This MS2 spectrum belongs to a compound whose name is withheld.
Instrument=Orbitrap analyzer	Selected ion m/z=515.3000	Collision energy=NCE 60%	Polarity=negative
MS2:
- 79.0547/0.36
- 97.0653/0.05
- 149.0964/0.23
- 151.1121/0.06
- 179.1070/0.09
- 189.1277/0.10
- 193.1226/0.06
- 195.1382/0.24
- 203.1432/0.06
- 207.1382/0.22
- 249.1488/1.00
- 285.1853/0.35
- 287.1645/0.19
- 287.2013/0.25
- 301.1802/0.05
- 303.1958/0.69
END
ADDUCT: [M-H]-
NEUTRAL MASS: 516.3087
PRECURSOR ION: C30H43O7-
FRAGMENTS: 303.1958 C19H27O3-; 287.2013 C19H27O2-; 285.1853 C19H25O2-; 249.1488 C15H21O3-; 207.1382 C13H19O2-; 195.1382 C12H19O2-; 149.0964 C10H13O-; 79.0547 C6H7-
FORMULA: C30H44O7
RDBE: 9
CLASS: Lipids and lipid-like molecules > Prenol lipids
NP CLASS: Terpenoids; Triterpenoids; Lanostane, Tirucallane and Euphane triterpenoids
GROUPS: carboxylic acid, ketone, alcohol, steroid-type tetracycle
SMILES: CC(CC(=O)CC(C)C1CC(=O)C2(C)C3=C(C(=O)CC12C)C1(C)CCC(O)C(C)(C)C1CC3O)C(=O)O
NAME: Ganoderic acid B
MAIN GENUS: Ganoderma
